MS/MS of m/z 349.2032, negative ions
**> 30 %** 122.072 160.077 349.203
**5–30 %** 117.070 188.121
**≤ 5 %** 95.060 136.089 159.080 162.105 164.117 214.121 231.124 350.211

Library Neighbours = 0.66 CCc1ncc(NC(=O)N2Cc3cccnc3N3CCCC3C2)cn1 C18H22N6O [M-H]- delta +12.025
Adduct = [M-H]-
Formula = C21H26N4O
Precursor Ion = C21H25N4O-
Fragments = 160.077 C10H10NO-, 122.072 C6H8N3-, 117.070 C9H9-
Groups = amide; benzene ring; piperidine; pyrimidine
Smiles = CCc1cc(N2CCCC(NC(=O)c3cccc4c3CCC4)C2)ncn1
Instrument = Bruker timsTOF Pro 2
Collision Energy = 40 eV
Ccs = 188.0
